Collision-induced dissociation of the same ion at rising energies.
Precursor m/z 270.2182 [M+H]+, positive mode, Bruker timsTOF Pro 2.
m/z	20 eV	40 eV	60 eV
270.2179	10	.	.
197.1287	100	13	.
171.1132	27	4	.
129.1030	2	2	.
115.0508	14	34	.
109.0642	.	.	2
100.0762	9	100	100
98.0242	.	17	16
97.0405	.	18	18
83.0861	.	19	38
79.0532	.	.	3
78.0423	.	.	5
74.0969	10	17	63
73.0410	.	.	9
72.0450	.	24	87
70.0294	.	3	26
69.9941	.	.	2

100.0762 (C5H10NO+) becomes the base peak at high energy, while 197.1287 (C10H17N2O2+) holds that role at low energy.
Suggest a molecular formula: C14H27N3O2. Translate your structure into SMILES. CCN(CC)C(=O)NCCC(=O)NC1CCCCC1. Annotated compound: N-cyclohexyl-3-[(diethylcarbamoyl)amino]propanamide.
